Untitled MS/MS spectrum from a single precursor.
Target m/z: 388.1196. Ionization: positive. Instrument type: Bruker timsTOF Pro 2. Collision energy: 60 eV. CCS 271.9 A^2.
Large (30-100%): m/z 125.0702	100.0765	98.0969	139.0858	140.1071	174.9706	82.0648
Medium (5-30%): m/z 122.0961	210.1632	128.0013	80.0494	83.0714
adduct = [M+H]+
formula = C17H23Cl2N3O3
name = 1-{1-[3-(2,5-dichlorophenoxy)-2-hydroxypropyl]piperidin-4-yl}imidazolidin-2-one
smiles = O=C1NCCN1C1CCN(CC(O)COc2cc(Cl)ccc2Cl)CC1
